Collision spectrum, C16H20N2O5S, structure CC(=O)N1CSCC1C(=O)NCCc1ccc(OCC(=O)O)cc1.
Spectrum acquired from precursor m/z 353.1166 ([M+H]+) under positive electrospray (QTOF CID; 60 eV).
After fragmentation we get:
strong (>30%): 88.022 [C3H6NS+]
medium (5-30%): 103.055 [C8H7+] 105.070 [C8H9+] 121.066 [C8H9O+] 133.065 [C9H9O+] 179.071 [C10H11O3+]
weak (<5%): 93.071 [C7H9+]
Collision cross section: 170.4
